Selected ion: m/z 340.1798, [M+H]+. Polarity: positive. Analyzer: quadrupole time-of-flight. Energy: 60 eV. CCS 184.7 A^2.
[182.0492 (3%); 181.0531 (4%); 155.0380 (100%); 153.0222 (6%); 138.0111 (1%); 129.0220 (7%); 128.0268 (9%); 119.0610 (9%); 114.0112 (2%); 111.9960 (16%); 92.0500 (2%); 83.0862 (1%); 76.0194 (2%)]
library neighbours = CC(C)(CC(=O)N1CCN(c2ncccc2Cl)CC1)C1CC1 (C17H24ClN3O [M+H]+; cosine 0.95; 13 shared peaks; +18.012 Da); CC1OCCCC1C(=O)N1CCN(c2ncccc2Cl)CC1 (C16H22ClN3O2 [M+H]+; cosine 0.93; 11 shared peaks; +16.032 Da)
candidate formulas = C15H31ClNO3P (-1.4 ppm), C13H19F2N9 (-1.8 ppm), C17H26ClN3O2 (+3.4 ppm), C20H22FN3O (-6.4 ppm), C10H23ClFN9O (+8.0 ppm); 32 CHNOPSFCl formulas within 10 ppm
formula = C17H26ClN3O2
precursor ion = C17H27ClN3O2+
fragments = 155.0380 C7H8ClN2+, 153.0222 C7H6ClN2+, 129.0220 C5H6ClN2+, 119.0610 C7H7N2+, 111.9960 C5H3ClN+
smiles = CC(C)(C)CC(O)CC(=O)N1CCN(c2ncccc2Cl)CC1
